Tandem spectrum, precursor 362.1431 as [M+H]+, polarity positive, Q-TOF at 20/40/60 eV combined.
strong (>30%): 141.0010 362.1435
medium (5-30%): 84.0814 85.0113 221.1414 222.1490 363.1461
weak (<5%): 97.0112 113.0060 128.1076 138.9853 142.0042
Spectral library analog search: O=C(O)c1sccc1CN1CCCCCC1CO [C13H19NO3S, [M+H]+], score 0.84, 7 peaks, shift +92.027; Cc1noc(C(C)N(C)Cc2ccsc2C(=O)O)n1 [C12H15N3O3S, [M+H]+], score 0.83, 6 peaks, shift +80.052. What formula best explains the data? C19H23NO4S. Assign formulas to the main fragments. 222.1490 C13H20NO2+; 221.1414 C13H19NO2+; 141.0010 C6H5O2S+; 138.9853 C6H3O2S+; 97.0112 C5H5S+; 85.0113 C4H5S+; 84.0814 C5H10N+. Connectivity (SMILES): c1cccc(OCC2CN(Cc3ccsc3C(=O)O)CC(C)(C)O2)c1.
